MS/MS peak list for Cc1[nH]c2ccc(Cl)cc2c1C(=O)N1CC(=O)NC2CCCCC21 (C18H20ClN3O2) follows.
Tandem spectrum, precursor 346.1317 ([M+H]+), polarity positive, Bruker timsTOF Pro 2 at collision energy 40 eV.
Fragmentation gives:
m/z, Rel. Int., ion
81.071, 5, C6H9+
98.098, 9, C6H12N+
101.036, 3, C3H5N2O2+
127.124, 5, C7H15N2+
153.103, 6, C8H13N2O+
164.027, 5, C9H7ClN+
192.022, 100, C10H7ClNO+
